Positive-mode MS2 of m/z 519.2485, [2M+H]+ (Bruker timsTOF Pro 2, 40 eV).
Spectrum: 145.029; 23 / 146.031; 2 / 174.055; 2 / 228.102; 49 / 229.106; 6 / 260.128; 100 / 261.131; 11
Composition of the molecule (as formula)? C15H17NO3
Detected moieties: amide, methoxy, benzene ring, piperidine, furan
Assigned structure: C1CCC(OC)CN1C(=O)c1cc2ccccc2o1
